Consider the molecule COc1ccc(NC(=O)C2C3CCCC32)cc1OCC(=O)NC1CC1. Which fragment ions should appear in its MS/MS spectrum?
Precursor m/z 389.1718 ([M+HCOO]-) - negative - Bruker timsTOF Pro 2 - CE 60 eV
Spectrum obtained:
79.018 2 C5H3O-
90.034 2 C6H4N-
94.031 5 C5H4NO-
107.051 2 C7H7O-
118.031 6 C7H4NO-
122.025 14
123.009 3
149.011 14
149.017 3
202.087 45 C12H12NO2-
230.083 100 C13H12NO3-
231.093 4
231.097 3
311.144 2 C18H19N2O3-
Ion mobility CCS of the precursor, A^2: 194.6
